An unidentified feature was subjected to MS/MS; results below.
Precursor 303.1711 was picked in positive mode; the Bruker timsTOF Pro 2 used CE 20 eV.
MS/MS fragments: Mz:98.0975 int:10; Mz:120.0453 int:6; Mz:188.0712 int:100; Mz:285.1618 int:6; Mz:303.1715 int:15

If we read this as [M+H]+, the neutral should be 303.1711 - 1.0073 = 302.1638 Da.
Mass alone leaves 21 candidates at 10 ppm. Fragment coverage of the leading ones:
C10H22N8OS +0.3 ppm, 100%
C17H22N2O3 +2.6 ppm, 100%
C11H23N6O2P +6.0 ppm, 100%
Coverage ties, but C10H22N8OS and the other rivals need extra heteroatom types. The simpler C17H22N2O3 is right (+2.6 ppm; RDBE 8).
Diagnostic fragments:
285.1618 C17H21N2O2+, loss of water (H2O)
188.0712 C11H10NO2+, loss of C6H13NO
120.0453 C7H6NO+, loss of C10H17NO2
98.0975 C6H12N+, loss of C11H11NO3
These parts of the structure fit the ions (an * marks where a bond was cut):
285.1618 *C1CCCCC1NC(=O)c1ccc(NC(=O)C2CC2)cc1
188.0712 *C(=O)c1ccc(NC(=O)C2CC2)cc1
98.0975 *NC1CCCCC1*
Confirmed: O=C(NC1CCCCC1O)c1ccc(NC(=O)C2CC2)cc1 (C17H22N2O3).
